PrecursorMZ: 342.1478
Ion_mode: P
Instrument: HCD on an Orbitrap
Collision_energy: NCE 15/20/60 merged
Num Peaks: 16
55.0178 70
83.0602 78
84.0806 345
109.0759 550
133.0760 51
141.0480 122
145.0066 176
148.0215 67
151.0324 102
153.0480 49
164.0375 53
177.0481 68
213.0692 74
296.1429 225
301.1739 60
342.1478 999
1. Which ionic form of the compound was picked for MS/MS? [M+H]+
2. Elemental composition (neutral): C15H23N3O4S
3. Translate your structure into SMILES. c1c(S(=O)(=O)N2CCCCC2C(=O)O)c(C2CCCC2)nn1C
